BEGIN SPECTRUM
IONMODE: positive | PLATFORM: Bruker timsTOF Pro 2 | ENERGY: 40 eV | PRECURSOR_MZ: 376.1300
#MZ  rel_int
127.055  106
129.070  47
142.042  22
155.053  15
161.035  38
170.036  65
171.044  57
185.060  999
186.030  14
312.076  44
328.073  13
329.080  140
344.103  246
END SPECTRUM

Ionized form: [M+H]+. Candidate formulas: C21H17N3O4 (+2.2 ppm), C13H28Cl2N3O3P (-4.8 ppm), C18H18F5NO2 (-8.1 ppm), C18H19ClFN5O (-9.3 ppm); 110 CHNOPSFCl formulas within 10 ppm. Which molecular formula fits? C21H17N3O4. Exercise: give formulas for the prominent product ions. 344.103 C20H14N3O3+; 185.060 C12H9O2+; 171.044 C11H7O2+; 170.036 C9H4N3O+; 127.055 C10H7+. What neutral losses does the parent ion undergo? CH4O (methanol) to 344.103. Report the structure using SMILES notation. COC(=O)c1n[nH]c2ccc(NC(=O)c3cc4ccccc4cc3OC)cc12.
